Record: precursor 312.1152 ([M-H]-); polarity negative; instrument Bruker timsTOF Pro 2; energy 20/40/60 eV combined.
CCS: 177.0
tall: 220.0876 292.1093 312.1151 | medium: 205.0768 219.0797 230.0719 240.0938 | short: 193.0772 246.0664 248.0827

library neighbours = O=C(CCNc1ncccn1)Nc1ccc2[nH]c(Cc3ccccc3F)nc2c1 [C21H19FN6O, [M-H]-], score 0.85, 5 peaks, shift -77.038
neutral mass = 313.1227
formula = C17H16FN3O2
fragments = 292.1093 C17H14N3O2-, 240.0938 C14H11FN3-, 230.0719 C15H8N3-, 220.0876 C14H10N3-, 205.0768 C14H9N2-
smiles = CC(O)C(=O)Nc1ccc2[nH]c(Cc3ccccc3F)nc2c1
